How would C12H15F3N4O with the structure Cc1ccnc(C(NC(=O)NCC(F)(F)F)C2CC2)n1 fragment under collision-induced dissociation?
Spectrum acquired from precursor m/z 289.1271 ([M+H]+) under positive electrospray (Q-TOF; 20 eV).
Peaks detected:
- +++ [over 30%]: 147.092
- ++ [5 to 30%]: 164.119
- + [up to 5%]: 132.069 / 145.077 / 190.098 / 289.128
Collision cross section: 160.5
